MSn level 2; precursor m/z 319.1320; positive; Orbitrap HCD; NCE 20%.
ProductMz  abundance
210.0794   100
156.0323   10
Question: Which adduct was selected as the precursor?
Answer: [M+H]+
Question: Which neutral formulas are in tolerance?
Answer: C16H19ClN4O (0.0 ppm), C11H19ClF4N4 (+4.0 ppm), C15H23ClO5 (+4.2 ppm), C19H17F3O (+4.9 ppm); 28 CHNOPSFCl formulas within 5 ppm
Question: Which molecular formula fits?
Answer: C16H19ClN4O
Question: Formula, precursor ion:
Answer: C16H20ClN4O+
Question: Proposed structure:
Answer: Cc1cccc(OCC2CCCN(c3ncc(Cl)cn3)C2)n1
